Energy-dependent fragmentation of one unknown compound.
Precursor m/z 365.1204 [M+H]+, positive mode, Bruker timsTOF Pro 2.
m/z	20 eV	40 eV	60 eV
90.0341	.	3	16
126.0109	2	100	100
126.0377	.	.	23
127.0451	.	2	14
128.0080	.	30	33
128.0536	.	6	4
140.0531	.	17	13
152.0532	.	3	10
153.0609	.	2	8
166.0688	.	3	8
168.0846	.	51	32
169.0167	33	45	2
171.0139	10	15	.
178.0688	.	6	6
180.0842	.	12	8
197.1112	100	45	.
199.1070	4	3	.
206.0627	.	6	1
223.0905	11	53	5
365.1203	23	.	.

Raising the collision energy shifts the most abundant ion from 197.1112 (C10H17N2S+) to 126.0109 (C6H5ClN+).
1. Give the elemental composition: C17H21ClN4OS
2. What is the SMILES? CCc1csc(C2CCCN(C(=O)NCc3ccc(Cl)cn3)C2)n1
